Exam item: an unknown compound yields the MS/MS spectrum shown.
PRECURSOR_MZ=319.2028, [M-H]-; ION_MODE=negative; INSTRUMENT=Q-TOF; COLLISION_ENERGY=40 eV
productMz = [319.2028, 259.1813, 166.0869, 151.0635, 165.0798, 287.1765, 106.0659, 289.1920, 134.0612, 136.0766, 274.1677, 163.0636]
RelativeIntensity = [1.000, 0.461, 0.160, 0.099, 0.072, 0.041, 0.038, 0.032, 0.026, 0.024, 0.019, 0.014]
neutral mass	320.2100
precursor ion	C18H27N2O3-
fragments	289.1920 C17H25N2O2-, 287.1765 C17H23N2O2-, 259.1813 C16H23N2O-, 166.0869 C9H12NO2-, 165.0798 C9H11NO2-, 151.0635 C8H9NO2-, 106.0659 C7H8N-
neutral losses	CH2O (formaldehyde) to 289.1920, CH4O (methanol) to 287.1765
formula	C18H28N2O3
rdbe	6
groups	ester, amide, methoxy
smiles	CCc1[nH]c(C(=O)N2CC(C)CCCC2C)c(C)c1C(=O)OC
